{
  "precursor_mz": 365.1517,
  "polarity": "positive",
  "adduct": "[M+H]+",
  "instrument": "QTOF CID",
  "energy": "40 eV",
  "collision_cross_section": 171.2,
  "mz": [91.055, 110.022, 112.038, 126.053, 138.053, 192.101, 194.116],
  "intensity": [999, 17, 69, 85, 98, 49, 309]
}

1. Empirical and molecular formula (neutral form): C16H23F3N2O2S
2. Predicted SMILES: CC(NS(=O)(=O)Cc1ccccc1)C1CCN(CC(F)(F)F)CC1
